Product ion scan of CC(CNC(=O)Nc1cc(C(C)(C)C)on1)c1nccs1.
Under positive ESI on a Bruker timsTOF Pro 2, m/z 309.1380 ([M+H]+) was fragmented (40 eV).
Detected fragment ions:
98.007/2 "C4H4NS+"|99.015/2 "C4H5NS+"|
114.038/43 "C5H8NS+"|126.038/23 "C6H8NS+"|
141.103/7 "C7H13N2O+"|143.064/10 "C6H11N2S+"|
167.082/100 "C8H11N2O2+"|169.043/9 "C7H9N2OS+"
